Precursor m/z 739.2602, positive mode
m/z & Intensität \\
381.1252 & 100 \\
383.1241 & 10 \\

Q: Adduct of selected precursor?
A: [2M+Na]+
Q: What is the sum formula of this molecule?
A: C19H22N2O3S
Q: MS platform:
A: Bruker timsTOF Pro 2
Q: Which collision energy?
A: 40 eV
Q: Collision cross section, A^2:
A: 268.8
